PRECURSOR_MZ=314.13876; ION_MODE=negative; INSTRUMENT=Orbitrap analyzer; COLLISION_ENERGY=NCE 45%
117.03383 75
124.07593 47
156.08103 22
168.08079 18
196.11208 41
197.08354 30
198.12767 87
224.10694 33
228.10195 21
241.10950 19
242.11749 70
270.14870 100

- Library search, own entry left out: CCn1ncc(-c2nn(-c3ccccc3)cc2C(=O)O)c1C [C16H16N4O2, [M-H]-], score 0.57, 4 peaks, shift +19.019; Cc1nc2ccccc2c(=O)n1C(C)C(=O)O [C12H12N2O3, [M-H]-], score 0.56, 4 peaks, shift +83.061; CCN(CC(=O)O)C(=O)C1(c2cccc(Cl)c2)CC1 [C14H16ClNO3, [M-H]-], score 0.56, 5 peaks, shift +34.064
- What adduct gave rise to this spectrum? [M-H]-
- Which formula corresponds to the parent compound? C18H21NO4
- Assign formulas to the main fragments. 270.14870 C17H20NO2-; 242.11749 C15H16NO2-; 198.12767 C14H16N-
- Functional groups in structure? ester, benzene ring, pyridine
- Suggested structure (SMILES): CCCn1c(C)c(C(=O)OCC)c(O)c(-c2ccccc2)c1=O
- What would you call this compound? ethyl 4-hydroxy-2-methyl-6-oxo-5-phenyl-1-propyl-1,6-dihydro-3-pyridinecarboxylate
